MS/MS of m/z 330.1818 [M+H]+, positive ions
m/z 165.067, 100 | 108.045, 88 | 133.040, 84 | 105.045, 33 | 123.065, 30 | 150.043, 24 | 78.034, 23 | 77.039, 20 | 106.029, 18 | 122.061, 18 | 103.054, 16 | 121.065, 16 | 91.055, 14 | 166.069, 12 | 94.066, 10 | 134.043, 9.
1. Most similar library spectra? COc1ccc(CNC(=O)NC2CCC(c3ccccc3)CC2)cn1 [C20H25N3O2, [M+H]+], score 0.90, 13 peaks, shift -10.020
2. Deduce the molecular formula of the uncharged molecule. C18H23N3O3
3. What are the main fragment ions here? 165.067 C8H9N2O2+, 150.043 C7H6N2O2+, 133.040 C7H5N2O+, 108.045 C6H6NO+, 106.029 C6H4NO+, 105.045 C6H5N2+, 78.034 C5H4N+, 77.039 C6H5+
4. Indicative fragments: 91.055 = benzyl/tropylium; 77.039 = phenyl
5. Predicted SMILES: CCOc1cccc(C(C)NC(=O)NCc2ccc(OC)nc2)c1
6. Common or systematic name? 3-[1-(3-ethoxyphenyl)ethyl]-1-[(6-methoxypyridin-3-yl)methyl]urea
7. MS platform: Bruker timsTOF Pro 2
8. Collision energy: 60 eV
9. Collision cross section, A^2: 173.7
